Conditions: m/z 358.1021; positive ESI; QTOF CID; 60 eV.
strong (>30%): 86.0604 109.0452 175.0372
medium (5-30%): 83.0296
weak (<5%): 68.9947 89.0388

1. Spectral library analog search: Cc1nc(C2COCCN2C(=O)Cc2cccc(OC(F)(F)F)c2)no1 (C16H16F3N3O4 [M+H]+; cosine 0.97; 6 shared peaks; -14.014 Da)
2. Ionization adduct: [M+H]+
3. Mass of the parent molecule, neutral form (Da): 357.0936
4. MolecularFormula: C15H14F3N3O4
5. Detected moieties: amide; benzene ring; morpholine; trifluoromethyl
6. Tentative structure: O=C(Cc1cccc(OC(F)(F)F)c1)N1CCOCC1c1ncon1
